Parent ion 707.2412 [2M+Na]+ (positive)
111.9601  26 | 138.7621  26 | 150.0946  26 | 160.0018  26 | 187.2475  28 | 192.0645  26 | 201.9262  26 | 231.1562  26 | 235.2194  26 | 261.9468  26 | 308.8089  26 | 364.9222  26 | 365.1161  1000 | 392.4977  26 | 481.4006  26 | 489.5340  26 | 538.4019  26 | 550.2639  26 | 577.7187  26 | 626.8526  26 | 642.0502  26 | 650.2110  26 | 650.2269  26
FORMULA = C16H18N6OS
FRAGMENTS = 365.1161 C16H18N6NaOS+
SMILES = N#Cc1ccccc1N1CCCN(CC(=O)Nc2nncs2)CC1
NAME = 2-[4-(2-cyanophenyl)-1,4-diazepan-1-yl]-N-(1,3,4-thiadiazol-2-yl)acetamide
INSTRUMENT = Bruker timsTOF Pro 2
COLLISION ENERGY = 60 eV
CCS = 257.4
